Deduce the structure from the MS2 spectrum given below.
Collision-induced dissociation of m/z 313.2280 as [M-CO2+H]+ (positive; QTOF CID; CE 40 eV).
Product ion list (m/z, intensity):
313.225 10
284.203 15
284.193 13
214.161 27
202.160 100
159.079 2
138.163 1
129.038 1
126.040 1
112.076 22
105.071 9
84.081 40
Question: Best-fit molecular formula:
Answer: C21H28N2O3
Question: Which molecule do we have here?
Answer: (2S,5S)-5-({3,4-dihydro-1H-spiro[naphthalene-2,4'-piperidin]-1'-yl}carbonyl)piperidine-2-carboxylic acid
Question: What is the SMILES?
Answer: O=C(O)C1CCC(C(=O)N2CCC3(CCc4ccccc4C3)CC2)CN1
